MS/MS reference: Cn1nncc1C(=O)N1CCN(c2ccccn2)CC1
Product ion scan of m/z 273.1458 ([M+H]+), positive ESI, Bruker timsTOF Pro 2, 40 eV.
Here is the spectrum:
strong (>30%): 78.035 82.030 121.077 147.093
medium (5-30%): 94.066 119.061 120.060 132.069 133.076 145.077 148.089 190.099
